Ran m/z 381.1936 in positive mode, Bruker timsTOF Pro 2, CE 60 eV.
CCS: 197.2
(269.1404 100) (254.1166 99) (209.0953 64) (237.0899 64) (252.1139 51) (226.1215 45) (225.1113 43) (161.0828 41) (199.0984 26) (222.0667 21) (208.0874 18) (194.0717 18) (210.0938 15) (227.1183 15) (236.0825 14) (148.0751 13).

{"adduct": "[M+H]+", "formula": "C21H24N4O3", "fragments": "269.1404 C15H17N4O+; 252.1139 C15H14N3O+; 236.0825 C14H10N3O+; 225.1113 C13H13N4+; 208.0874 C13H10N3+; 199.0984 C11H11N4+; 161.0828 C8H9N4+", "rdbe": "12", "smiles": "COc1ccc(-n2c(C)c(C)c3c(NC(=O)C4CCOCC4)ncnc32)cc1"}
